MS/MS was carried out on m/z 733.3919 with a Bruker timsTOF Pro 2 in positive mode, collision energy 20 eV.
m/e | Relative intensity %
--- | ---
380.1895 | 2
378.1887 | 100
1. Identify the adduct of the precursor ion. [2M+Na]+
2. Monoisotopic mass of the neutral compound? 355.2008
3. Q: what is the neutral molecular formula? C19H25N5O2
4. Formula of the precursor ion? C38H50N10NaO4+
